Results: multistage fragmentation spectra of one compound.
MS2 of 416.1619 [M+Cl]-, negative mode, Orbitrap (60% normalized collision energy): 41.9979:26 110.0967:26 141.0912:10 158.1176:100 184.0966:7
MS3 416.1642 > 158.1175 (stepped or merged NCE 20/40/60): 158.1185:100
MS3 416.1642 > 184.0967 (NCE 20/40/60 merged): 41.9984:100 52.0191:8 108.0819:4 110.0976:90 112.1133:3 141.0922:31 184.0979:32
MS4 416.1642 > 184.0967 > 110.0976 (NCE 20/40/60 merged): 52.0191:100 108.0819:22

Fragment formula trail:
C23H27ClNO4- -(C15H11ClO2)-> C8H16NO2-
C23H27ClNO4- -(C14H13ClO)-> C9H14NO3- -(C2H2O3)-> C7H12N-
1. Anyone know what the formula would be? C23H27NO4
2. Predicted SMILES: c12ccccc1C(COC(=O)NC(CCCCCC)C(=O)O)c1ccccc1-2
